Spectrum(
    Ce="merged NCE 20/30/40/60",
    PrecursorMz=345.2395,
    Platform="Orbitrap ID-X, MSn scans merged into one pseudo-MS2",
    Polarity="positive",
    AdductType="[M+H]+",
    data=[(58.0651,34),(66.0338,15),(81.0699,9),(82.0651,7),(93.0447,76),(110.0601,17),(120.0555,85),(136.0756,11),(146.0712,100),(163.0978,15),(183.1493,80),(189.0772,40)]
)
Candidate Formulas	C18H28N6O (-0.7 ppm), C10H30ClFN10 (-1.5 ppm), C13H28F4N6 (+3.1 ppm), C17H32N2O5 (+3.2 ppm), C15H29FN6O2 (-4.0 ppm); 9 CHNOPSFCl formulas within 5 ppm
Formula	C18H28N6O
Fragments	189.0772 C9H9N4O+, 183.1493 C10H19N2O+, 146.0712 C8H8N3+, 120.0555 C6H6N3+, 93.0447 C5H5N2+
Smiles	CC(NC(=O)NC1CC(C)(C)NC(C)(C)C1)c1nnc2ccccn12
